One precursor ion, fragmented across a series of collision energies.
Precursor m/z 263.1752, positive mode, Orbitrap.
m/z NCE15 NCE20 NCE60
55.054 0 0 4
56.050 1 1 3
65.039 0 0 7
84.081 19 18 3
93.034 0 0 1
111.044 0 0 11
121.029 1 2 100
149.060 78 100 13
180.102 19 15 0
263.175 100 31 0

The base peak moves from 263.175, C15H23N2O2+, at the lowest energy to 121.029, C7H5O2+, at the highest.
Ionization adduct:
[M+H]+
Label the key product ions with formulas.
180.102 C10H14NO2+, 149.060 C9H9O2+, 121.029 C7H5O2+, 84.081 C5H10N+
So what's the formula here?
C15H22N2O2
Write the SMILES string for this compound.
CCOc1ccc(C(=O)N(C)C2CCNCC2)cc1
